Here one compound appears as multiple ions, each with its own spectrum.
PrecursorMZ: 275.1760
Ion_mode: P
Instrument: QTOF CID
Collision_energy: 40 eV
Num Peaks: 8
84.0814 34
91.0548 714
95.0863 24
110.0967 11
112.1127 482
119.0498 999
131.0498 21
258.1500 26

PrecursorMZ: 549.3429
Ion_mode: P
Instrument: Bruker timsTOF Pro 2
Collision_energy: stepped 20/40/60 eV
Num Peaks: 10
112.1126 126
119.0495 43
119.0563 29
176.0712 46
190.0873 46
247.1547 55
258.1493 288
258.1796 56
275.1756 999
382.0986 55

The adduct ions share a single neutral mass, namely 274.1687 from 275.1760 as [M+H]+; 274.1678 from 549.3429 as [2M+H]+.
1. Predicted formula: C16H22N2O2
2. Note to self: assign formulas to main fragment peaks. from the [2M+H]+ precursor, 275.1756 C16H23N2O2+, 258.1493 C16H20NO2+, 190.0873 C11H12NO2+, 176.0712 C10H10NO2+, 112.1126 C7H14N+
3. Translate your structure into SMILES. CC(N)C1CCCN(C(=O)C2COc3ccccc32)C1
